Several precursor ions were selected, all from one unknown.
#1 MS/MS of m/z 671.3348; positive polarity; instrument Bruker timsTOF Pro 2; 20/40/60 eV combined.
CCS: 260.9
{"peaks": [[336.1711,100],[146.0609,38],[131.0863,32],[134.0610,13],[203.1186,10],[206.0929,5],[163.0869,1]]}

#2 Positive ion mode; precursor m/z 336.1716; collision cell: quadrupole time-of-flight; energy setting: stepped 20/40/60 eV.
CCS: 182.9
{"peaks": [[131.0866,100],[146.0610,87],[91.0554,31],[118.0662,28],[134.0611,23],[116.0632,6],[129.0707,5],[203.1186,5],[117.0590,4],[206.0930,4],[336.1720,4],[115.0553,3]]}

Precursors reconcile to 335.1638 from 671.3348 as [2M+H]+; 335.1643 from 336.1716 as [M+H]+.
1. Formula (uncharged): C20H21N3O2
2. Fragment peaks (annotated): from the [2M+H]+ precursor, 336.1711 C20H22N3O2+, 203.1186 C12H15N2O+, 146.0609 C9H8NO+, 134.0610 C8H8NO+, 131.0863 C10H11+
3. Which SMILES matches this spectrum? O=C1Cc2cc(CNC(=O)NC3CCCc4ccccc43)ccc2N1
